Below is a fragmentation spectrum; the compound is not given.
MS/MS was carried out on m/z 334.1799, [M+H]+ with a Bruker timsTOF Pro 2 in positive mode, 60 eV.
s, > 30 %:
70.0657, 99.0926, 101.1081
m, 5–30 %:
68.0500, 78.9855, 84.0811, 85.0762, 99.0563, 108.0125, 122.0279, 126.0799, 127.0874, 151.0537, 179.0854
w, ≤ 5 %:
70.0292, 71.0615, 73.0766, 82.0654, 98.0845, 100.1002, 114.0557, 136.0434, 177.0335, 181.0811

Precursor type [M+H]+; M(neutral) = 334.1799 - 1.0073 = 333.1726 Da.
Of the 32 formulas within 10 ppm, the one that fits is C14H27N3O4S (+1.2 ppm, RDBE 3).
Fragment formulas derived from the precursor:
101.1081 C5H13N2+, loss of C9H15NO4S
99.0926 C5H11N2+, loss of C9H17NO4S
99.0563 C4H7N2O+, loss of C10H21NO3S
70.0657 C4H8N+, loss of C10H20N2O4S
68.0500 C4H6N+, loss of C10H22N2O4S
The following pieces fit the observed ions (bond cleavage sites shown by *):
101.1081 *N1CCCN(*)CC1
99.0926 *N1CCCN(*)CC1
70.0657 *NC1CC(*)C1
68.0500 *NC1CC(*)C1
Answer: C14H27N3O4S, CC(C)OC1CC(NC(=O)N2CCCN(S(C)(=O)=O)CC2)C1
